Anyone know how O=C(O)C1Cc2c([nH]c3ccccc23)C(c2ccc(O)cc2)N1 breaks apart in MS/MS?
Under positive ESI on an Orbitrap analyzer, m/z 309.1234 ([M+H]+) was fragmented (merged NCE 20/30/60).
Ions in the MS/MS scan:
236.107|100, 234.091|33, 222.091|30, 218.096|18, 309.123|14, 235.099|13, 159.091|12, 206.096|12, 220.076|10, 217.089|9, 221.083|7, 107.049|6
